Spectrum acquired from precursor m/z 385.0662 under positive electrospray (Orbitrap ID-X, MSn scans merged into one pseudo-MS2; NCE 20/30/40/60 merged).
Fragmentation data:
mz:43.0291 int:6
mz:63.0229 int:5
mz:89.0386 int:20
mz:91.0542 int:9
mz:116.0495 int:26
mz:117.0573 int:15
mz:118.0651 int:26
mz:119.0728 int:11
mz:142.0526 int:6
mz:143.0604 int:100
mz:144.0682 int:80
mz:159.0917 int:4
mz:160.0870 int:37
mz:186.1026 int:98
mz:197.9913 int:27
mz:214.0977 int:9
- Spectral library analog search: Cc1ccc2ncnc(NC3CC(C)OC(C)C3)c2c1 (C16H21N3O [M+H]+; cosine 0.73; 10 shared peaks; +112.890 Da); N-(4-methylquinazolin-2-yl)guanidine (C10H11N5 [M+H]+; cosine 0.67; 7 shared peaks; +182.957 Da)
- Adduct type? [M+H]+
- Neutral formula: C18H17BrN4O
- Major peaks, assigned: 186.1026 C11H12N3+, 144.0682 C9H8N2+, 143.0604 C9H7N2+
- Output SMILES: CC(Nc1ccc(Br)cc1)C(=O)NN=Cc1c[nH]c2ccccc12
